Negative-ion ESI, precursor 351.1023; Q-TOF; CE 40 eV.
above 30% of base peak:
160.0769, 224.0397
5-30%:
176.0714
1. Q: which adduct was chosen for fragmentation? [M-H]-
2. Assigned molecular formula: C16H20N2O5S
3. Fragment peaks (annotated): 224.0397 C10H10NO3S-, 160.0769 C10H10NO-
4. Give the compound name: rac-(2R,5R)-5-methyl-1-[4-(2-oxopyrrolidin-1-yl)benzenesulfonyl]pyrrolidine-2-carboxylic acid
5. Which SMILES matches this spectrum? CC1CCC(C(=O)O)N1S(=O)(=O)c1ccc(N2CCCC2=O)cc1
